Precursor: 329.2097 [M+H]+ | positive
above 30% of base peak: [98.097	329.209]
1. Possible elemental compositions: C14H25FN6O2 (+0.4 ppm), C19H27F3O (+3.1 ppm), C17H24N6O (+3.9 ppm), C12H30FN4O3P (-4.7 ppm), C14H28N6OS (-6.4 ppm); 24 CHNOPSFCl formulas within 10 ppm
2. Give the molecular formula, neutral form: C17H24N6O
3. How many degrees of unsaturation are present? 9
4. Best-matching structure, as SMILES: c1(=O)[nH]cnc2c(N3CCN(C4CCCN(C)C4)CC3)nccc12
5. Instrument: Bruker timsTOF Pro 2
6. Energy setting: 20 eV
7. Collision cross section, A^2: 181.0
